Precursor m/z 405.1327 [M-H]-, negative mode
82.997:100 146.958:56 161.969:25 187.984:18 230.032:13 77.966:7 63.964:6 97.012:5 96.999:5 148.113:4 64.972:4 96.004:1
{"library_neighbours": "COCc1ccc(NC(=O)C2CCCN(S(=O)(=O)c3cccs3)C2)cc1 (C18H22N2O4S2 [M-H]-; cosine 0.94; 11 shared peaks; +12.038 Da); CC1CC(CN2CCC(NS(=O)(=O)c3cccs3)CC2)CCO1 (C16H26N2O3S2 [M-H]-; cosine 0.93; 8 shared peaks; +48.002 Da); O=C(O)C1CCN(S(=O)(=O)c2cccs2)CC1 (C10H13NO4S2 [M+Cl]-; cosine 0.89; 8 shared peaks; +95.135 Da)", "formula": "C20H26N2O3S2", "rdbe": "9", "smiles": "C(C)C(C)c1ccccc1NC(=O)C1CCCN(S(=O)(=O)c2cccs2)C1", "instrument": "Bruker timsTOF Pro 2", "collision_energy": "60 eV", "ccs": "192.3"}
